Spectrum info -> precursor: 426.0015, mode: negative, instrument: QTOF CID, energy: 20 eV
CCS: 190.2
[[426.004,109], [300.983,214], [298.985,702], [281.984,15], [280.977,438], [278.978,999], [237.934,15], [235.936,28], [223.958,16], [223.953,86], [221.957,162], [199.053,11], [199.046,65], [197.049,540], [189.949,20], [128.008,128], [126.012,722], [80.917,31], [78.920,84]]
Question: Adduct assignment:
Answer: [M-H]-
Question: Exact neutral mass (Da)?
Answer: 427.0098
Question: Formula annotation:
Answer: C17H16BrClFN3O2
Question: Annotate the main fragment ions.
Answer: 197.049 C9H10ClN2O-, 126.012 C6H5ClN-, 78.920 Br-
Question: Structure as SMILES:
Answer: CN(CC(=O)Nc1ccccc1Cl)C(=O)CNc1ccc(Br)cc1F
